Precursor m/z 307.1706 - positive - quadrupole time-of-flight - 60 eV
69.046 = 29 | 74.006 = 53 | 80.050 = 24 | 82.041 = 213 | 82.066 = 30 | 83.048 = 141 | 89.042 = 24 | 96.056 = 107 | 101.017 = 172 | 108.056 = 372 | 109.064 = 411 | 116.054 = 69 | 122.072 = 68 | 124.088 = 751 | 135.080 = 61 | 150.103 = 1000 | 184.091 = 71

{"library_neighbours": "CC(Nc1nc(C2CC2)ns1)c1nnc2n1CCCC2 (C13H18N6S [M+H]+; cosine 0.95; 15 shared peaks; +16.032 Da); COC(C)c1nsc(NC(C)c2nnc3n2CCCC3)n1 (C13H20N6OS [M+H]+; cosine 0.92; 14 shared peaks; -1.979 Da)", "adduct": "[M+H]+", "neutral_mass": "306.1627", "formula": "C14H22N6S", "precursor_ion": "C14H23N6S+", "fragments": "150.103 C8H12N3+, 124.088 C6H10N3+, 109.064 C5H7N3+, 108.056 C5H6N3+, 82.041 C3H4N3+", "smiles": "n1nc2n(c1C(C)Nc1nc(C(C)(C)C)ns1)CCCC2"}
